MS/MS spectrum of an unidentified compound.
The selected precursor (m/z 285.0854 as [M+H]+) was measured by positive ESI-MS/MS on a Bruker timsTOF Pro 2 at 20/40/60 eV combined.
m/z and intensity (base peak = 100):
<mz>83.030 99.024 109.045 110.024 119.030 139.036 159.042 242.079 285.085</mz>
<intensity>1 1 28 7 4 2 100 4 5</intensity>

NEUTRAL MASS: 284.0773
PRECURSOR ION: C13H12F3N2O2+
FRAGMENTS: 159.042 C8H6F3+; 119.030 C8H4F+; 110.024 C5H4NO2+; 109.045 C7H6F+
FORMULA: C13H11F3N2O2
RDBE: 8
GROUPS: amide; benzene ring; trifluoromethyl
SMILES: Cc1nc(C(=O)NCc2ccc(C(F)(F)F)cc2)co1
